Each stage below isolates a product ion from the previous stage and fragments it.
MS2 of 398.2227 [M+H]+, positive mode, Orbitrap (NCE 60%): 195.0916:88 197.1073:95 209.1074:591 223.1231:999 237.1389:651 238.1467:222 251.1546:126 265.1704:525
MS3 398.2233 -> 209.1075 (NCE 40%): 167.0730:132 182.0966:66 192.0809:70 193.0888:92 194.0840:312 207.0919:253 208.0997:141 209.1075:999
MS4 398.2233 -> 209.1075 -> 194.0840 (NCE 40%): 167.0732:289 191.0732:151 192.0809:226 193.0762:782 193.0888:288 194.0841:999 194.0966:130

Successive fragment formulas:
C26H28N3O+ -(C12H15NO)-> C14H13N2+ -(CH3)-> C13H10N2+
Q: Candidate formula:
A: C26H27N3O
Q: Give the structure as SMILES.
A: CC1(C)CCN(CCOc2ccc3[nH]ccc3c2)c2ccc(-c3cccnc3)cc21
Q: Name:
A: STAT5-IN-2
